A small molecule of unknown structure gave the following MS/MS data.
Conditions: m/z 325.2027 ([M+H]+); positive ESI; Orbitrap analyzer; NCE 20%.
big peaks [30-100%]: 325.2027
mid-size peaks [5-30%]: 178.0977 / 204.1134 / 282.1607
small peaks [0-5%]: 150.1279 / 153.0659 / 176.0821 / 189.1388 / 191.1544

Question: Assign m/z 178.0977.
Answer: C9H12N3O+
Question: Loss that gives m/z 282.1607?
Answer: C2H5N
Question: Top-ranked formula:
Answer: C19H24N4O
Question: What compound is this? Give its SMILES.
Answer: Cc1cccc(N2CCN(C(=O)c3cc(C4CC4)[nH]n3)CC2)c1C
Question: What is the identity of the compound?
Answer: 1-(3-CYCLOPROPYL-1H-PYRAZOLE-5-CARBONYL)-4-(2,3-DIMETHYLPHENYL)PIPERAZINE
